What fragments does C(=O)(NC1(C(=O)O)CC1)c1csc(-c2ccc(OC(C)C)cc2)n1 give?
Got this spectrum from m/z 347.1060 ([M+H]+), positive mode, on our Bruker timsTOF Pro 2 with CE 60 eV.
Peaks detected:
Mass,Intensity
104.050,0.035
119.037,0.326
121.011,0.032
125.007,0.074
132.045,1.000
144.045,0.032
149.007,0.076
158.007,0.034
176.017,0.568
203.028,0.025
204.012,0.347
CCS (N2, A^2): 189.8
